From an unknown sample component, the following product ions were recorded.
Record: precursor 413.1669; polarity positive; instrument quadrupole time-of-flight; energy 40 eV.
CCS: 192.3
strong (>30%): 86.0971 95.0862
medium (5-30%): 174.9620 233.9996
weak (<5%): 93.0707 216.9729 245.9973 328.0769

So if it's [M+H]+, the molecule itself is 413.1669 - 1.0073 = 412.1596 Da.
Considering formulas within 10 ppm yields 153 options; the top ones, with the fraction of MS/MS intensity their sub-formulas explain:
C13H29ClN8OS2 +0.5 ppm, 99%
C18H28N4O3S2 -1.6 ppm, 99%
C17H23F2N6O2P +2.0 ppm, 99%
C20H29ClN2O3S +2.1 ppm, 100%
Consensus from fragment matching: C20H29ClN2O3S (+2.1 ppm error, RDBE 7).
MS2 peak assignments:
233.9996 C8H9ClNO3S+, loss of C12H21N
174.9620 C6H4ClO2S+, loss of C14H26N2O
95.0862 C7H11+, loss of C13H19ClN2O3S
86.0971 C5H12N+, loss of C15H18ClNO3S
Cleaved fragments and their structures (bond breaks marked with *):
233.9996 *NC(=O)CS(=O)(=O)c1ccc(Cl)cc1
174.9620 *S(=O)(=O)c1ccc(Cl)cc1
95.0862 *CC1(*)CCCCC1
86.0971 *N1CCCCC1
The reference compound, O=C(CS(=O)(=O)c1ccc(Cl)cc1)NCC1(N2CCCCC2)CCCCC1, has the formula C20H29ClN2O3S.
